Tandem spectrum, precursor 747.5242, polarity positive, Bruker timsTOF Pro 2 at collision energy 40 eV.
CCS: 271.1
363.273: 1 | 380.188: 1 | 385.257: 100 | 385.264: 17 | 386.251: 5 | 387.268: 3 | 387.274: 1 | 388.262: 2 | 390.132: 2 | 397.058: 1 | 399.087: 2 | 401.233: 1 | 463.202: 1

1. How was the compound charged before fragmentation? [2M+Na]+
2. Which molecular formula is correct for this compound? C20H34N4O2
3. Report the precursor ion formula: C40H68N8NaO4+
